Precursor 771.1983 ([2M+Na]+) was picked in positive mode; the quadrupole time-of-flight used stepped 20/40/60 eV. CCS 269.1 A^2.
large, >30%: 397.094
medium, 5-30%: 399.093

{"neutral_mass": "374.1049", "formula": "C17H18N4O4S"}
